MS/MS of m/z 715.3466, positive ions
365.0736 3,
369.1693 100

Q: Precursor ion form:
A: [2M+Na]+
Q: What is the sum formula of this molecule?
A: C21H22N4O
Q: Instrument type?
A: Bruker timsTOF Pro 2
Q: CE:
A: 20/40/60 eV combined
Q: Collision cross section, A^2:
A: 261.5
